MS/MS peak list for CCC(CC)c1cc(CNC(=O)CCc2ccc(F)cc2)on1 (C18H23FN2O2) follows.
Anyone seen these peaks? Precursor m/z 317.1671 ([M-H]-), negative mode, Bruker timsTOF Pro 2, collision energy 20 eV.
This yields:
+++ (30-100%): 166.0678 [C9H9FNO-] / 220.0781 / 317.1685 [C18H22FN2O2-]
++ (5-30%): 149.0404 [C9H6FO-] / 165.0716 [C10H10FO-] / 178.0672 [C10H9FNO-]
+ (0-5%): 70.0306 [C3H4NO-] / 167.1180 [C9H15N2O-] / 205.0544
CCS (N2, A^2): 183.2
